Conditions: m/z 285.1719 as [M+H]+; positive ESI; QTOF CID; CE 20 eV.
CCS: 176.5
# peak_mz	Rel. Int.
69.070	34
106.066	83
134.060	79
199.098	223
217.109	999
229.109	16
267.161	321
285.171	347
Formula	C16H20N4O
Fragments	267.161 C16H19N4+, 217.109 C11H13N4O+, 199.098 C11H11N4+
Neutral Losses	H2O (water) to 267.161
Smiles	CCc1ccnc(C(=O)Nc2cnn(C(C)C3CC3)c2)c1
